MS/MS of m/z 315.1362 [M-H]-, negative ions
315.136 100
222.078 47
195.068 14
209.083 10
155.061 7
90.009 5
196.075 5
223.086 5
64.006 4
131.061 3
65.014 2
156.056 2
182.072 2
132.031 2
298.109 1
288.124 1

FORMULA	C18H16N6
GROUPS	benzene ring; pyridine; pyrazole; pyrimidine
SMILES	Cc1cccc(-n2ncc3c(NCc4cccnc4)ncnc32)c1
INSTRUMENT	Orbitrap ID-X
COLLISION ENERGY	merged NCE 20/45/60
